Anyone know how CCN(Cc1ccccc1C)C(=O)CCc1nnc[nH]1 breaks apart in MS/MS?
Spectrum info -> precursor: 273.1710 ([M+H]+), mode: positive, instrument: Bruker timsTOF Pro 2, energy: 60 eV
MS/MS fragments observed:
105.0703	100	C8H9+
77.0391	77	C6H5+
79.0547	45	C6H7+
103.0546	42	C8H7+
96.0560	11	C4H6N3+
